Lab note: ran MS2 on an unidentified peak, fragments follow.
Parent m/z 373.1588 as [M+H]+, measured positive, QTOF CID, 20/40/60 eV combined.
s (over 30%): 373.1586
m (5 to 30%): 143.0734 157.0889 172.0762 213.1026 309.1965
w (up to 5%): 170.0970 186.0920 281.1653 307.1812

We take [M+H]+, so the intact neutral weighs 373.1588 - 1.0073 = 372.1515 Da.
Even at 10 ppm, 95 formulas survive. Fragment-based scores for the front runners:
C11H26FN6O3PS +1.7 ppm, 100%
C20H24N2O3S +2.0 ppm, 100%
C10H22F2N8O3S +3.1 ppm, 100%
Rather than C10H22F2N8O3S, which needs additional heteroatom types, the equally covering C20H24N2O3S is selected (+2.0 ppm, RDBE 10).
Identify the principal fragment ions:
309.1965 C20H25N2O+, loss of sulfur dioxide (O2S)
307.1812 C20H23N2O+, loss of H2O2S
213.1026 C13H13N2O+, loss of C7H12O2S
172.0762 C11H10NO+, loss of C9H15NO2S
143.0734 C10H9N+, loss of C10H16NO3S
Fragment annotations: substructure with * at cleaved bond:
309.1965 *CCN(CC1(*)CCCCC1)C(=O)c1ccc2nc(C)ccc2c1
307.1812 *CCN(CC1(*)CCCCC1)C(=O)c1ccc2nc(C)ccc2c1
172.0762 *C(=O)c1ccc2nc(C)ccc2c1
143.0734 *c1ccc2nc(C)ccc2c1
The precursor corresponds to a C20H24N2O3S species with structure c1cc(C)nc2ccc(C(=O)N3CCS(=O)(=O)C4(CCCCC4)C3)cc12.
